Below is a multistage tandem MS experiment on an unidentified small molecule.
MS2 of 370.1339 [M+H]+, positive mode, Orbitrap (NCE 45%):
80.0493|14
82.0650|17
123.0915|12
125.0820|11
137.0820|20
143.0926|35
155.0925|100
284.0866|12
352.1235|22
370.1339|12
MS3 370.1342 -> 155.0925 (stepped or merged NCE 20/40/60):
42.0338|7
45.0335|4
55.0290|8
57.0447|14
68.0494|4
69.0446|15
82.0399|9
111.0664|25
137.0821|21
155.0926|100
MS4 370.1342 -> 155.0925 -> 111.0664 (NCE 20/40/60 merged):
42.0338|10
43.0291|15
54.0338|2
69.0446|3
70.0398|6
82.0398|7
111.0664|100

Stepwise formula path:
C15H21FN5O3S+ -(C9H10FNO2S)-> C6H11N4O+ -(C2H4O)-> C4H7N4+
{"formula": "C15H20FN5O3S", "smiles": "CC(O)c1nnc(N2CCN(S(=O)(=O)c3ccc(F)cc3)CC2)n1C"}
